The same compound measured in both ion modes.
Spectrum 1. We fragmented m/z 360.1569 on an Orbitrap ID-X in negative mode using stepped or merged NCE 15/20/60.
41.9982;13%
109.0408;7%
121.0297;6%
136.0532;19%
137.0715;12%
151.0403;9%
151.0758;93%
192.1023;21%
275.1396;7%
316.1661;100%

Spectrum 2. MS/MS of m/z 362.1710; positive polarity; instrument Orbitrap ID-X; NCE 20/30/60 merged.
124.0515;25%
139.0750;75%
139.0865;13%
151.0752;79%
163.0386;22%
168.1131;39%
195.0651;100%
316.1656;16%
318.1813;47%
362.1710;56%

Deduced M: 361.1642 from 360.1569 as [M-H]-; 361.1637 from 362.1710 as [M+H]+.
What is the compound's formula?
C18H23N3O5
Fragment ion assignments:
from the [M-H]- precursor, 316.1661 C17H22N3O3-; 192.1023 C11H14NO2-; 151.0758 C9H11O2-; 136.0532 C8H8O2-; 41.9982 CNO-
What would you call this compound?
2-(3,5-dimethoxyphenyl)-2-[3-(3-methyl-1,2,4-oxadiazol-5-yl)piperidin-1-yl]acetic acid
Suggested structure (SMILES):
C1CCN(C(C(=O)O)c2cc(OC)cc(OC)c2)CC1c1nc(C)no1
